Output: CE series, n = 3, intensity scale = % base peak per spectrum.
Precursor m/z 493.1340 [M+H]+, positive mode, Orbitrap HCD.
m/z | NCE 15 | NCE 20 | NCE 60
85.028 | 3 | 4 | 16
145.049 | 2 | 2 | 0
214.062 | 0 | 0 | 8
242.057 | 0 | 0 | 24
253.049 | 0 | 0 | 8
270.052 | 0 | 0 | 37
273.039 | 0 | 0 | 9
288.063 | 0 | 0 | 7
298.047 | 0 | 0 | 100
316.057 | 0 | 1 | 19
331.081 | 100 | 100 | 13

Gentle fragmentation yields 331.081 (C17H15O7+) as the main ion, while stronger fragmentation makes 298.047 (C16H10O6+) the main ion.
Can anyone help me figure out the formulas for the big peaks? 331.081 C17H15O7+, 316.057 C16H12O7+, 298.047 C16H10O6+, 270.052 C15H10O5+, 85.028 C4H5O2+. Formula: C23H24O12. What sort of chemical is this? Benzenoids / Anthracenes. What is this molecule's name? 3-(beta-D-Glucopyranosyloxy)-1,7-dihydroxy-2,8-dimethoxy-6-methyl-9,10-anthracenedione. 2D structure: COc1c(OC2OC(CO)C(O)C(O)C2O)cc2c(c1O)C(=O)c1c(cc(C)c(O)c1OC)C2=O.
